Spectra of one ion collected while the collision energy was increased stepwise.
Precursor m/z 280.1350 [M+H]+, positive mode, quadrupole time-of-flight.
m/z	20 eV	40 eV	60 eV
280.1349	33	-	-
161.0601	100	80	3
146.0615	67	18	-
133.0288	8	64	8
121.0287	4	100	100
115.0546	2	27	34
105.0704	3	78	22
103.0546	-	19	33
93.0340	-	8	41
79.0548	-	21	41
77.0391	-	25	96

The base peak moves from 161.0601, C10H9O2+, at the lowest energy to 121.0287, C7H5O2+, at the highest.
Q: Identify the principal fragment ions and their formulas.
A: 161.0601 C10H9O2+, 146.0615 C6H9FNO2+, 133.0288 C8H5O2+, 121.0287 C7H5O2+, 115.0546 C9H7+, 105.0704 C8H9+, 103.0546 C8H7+, 93.0340 C6H5O+
Q: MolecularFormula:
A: C15H18FNO3
Q: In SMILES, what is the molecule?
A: C=CCOc1ccccc1C(=O)N1CCC(F)(CO)C1
